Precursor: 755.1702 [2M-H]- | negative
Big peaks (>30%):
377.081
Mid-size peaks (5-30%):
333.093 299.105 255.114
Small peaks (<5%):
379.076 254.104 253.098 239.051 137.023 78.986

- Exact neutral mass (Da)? 378.0886
- Give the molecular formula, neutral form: C17H18N2O6S
- Sum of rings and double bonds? 10
- What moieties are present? carboxylic acid; amide; aniline nitrogen; sulfonamide; benzene ring; furan
- 2D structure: Cc1oc(CNC(=O)c2ccc3c(c2)CCN3S(C)(=O)=O)cc1C(=O)O
- Which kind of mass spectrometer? Bruker timsTOF Pro 2
- Energy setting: 40 eV
- CCS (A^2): 256.1
